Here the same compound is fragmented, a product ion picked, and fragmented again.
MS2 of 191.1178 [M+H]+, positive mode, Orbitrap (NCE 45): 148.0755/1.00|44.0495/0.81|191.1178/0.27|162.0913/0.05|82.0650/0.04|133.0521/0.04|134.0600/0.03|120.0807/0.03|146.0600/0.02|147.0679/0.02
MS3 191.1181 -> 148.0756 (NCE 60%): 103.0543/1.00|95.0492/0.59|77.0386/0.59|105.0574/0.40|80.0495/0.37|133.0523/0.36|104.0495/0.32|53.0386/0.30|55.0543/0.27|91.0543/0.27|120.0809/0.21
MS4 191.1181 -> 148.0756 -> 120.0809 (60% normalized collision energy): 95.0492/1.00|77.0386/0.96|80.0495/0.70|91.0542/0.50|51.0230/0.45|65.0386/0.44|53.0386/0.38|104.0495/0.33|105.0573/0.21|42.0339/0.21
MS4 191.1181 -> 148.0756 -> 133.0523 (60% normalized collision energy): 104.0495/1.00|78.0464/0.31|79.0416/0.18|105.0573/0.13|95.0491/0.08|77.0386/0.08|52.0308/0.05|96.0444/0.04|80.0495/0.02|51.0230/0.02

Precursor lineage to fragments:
C11H15N2O+ -(C2H5N)-> C9H10NO+ -(CO)-> C8H10N+
C11H15N2O+ -(C2H5N)-> C9H10NO+ -(CH3)-> C8H7NO+
Best-fit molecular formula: C11H14N2O
Name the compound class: Alkaloids and derivatives > Lupin alkaloids > Cytisine and derivatives
Compound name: Cytisine
Annotation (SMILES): C1C2CNCC1c1cccc(=O)n1C2
The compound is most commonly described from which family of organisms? Fabaceae
